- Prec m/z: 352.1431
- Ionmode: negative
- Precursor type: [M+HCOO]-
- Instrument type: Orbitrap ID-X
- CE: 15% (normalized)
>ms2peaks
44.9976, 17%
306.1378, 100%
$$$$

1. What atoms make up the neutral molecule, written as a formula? C16H22ClN3O
2. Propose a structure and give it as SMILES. CC(CCCNCCO)Nc1ccnc2cc(Cl)ccc12
3. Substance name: Cletoquine
